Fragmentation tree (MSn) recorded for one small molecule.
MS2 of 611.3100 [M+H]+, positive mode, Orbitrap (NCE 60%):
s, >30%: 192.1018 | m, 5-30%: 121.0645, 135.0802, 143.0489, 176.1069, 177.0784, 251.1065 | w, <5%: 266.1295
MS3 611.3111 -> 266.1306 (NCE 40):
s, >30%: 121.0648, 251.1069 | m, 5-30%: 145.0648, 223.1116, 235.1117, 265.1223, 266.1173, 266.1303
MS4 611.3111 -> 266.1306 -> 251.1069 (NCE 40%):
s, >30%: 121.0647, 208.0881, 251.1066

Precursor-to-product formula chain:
C37H43N2O6+ -(C19H25N2O4)-> C18H18O2+ -(CH3)-> C17H15O2+
Q: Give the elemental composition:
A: C37H42N2O6
Q: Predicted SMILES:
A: COc1ccc(CC2c3cc(Oc4cc(CC5c6cc(O)c(OC)cc6CCN5C)ccc4O)c(OC)cc3CCN2C)cc1
Q: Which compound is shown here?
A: Isoliensinine
